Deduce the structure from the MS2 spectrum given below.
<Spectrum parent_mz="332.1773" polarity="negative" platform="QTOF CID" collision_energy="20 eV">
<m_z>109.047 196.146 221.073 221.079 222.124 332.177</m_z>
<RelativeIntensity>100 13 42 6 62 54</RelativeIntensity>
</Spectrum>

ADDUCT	[M-H]-
FORMULA	C18H24FN3O2
SMILES	CC1(C)C2CN(C(=O)NCCNC(=O)Cc3cccc(F)c3)CC21
NAME	N-[2-({6,6-dimethyl-3-azabicyclo[3.1.0]hexane-3-carbonyl}amino)ethyl]-2-(3-fluorophenyl)acetamide
